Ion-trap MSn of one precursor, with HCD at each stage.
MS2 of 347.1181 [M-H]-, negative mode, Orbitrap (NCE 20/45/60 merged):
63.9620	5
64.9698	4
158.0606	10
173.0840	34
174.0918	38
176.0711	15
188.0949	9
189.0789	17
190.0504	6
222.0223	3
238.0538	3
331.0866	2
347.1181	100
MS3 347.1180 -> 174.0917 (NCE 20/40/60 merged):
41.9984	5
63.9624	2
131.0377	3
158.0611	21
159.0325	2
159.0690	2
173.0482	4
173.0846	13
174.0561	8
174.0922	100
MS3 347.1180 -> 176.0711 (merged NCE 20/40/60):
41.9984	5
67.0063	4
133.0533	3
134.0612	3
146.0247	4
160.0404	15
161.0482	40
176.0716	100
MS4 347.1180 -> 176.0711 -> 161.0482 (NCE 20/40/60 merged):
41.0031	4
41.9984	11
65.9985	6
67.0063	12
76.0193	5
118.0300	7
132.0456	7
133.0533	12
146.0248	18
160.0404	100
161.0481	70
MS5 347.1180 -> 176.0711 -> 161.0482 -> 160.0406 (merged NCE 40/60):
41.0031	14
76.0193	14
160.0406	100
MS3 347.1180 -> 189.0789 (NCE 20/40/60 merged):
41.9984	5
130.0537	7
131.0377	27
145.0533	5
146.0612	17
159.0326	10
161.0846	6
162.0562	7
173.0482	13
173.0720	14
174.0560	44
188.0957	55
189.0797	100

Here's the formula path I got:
C16H19N4O3S- -(C5H7N3O2S)-> C11H12NO-
Formula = C16H20N4O3S
Smiles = Cn1ccc(CNS(=O)(=O)c2ccc3c(c2)C(C)(C)CC(=O)N3)n1
